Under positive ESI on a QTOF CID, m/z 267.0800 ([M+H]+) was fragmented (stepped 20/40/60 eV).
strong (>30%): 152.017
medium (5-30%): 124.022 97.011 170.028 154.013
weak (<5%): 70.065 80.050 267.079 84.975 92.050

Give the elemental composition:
C12H14N2O3S
Proposed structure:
O=C(O)CN(C(=O)c1csc(C2CC2)n1)C1CC1
